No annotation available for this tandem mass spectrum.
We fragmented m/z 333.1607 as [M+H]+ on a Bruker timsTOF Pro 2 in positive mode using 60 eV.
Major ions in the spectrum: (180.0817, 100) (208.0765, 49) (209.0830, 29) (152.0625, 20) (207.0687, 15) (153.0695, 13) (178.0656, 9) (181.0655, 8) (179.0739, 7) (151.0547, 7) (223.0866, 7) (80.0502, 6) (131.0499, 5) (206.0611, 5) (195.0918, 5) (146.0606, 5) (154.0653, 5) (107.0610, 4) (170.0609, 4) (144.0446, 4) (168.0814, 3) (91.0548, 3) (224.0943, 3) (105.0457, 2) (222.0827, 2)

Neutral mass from [M+H]+: 333.1607 - 1.0073 = 332.1534 Da.
We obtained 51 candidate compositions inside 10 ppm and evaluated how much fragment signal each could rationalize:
C21H20N2O2 +2.8 ppm, 99%
C11H18F2N8O2 +4.1 ppm, 92%
C14H17FN8O +7.5 ppm, 98%
Equal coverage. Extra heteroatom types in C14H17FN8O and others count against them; C21H20N2O2 stands (+2.8 ppm, RDBE 13).
Going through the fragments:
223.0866 C14H11N2O+, loss of C7H10O
209.0830 C14H11NO+, loss of C7H10NO
208.0765 C14H10NO+, loss of C7H11NO
207.0687 C14H9NO+, loss of C7H12NO
180.0817 C13H10N+, loss of C8H11NO2
179.0739 C13H9N+, loss of C8H12NO2
178.0656 C13H8N+, loss of C8H13NO2
131.0499 C9H7O+, loss of C12H14N2O
80.0502 C5H6N+, loss of C16H15NO2
Which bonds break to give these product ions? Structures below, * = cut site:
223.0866 *NC(c1cccnc1)c1cc2ccccc2o1
209.0830 *C(c1cccnc1)c1cc2ccccc2o1
208.0765 *C(c1cccnc1)c1cc2ccccc2o1
207.0687 *C(c1cccnc1)c1cc2ccccc2o1
Final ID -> O=C(CC1C=CCC1)NC(c1cccnc1)c1cc2ccccc2o1 | C21H20N2O2
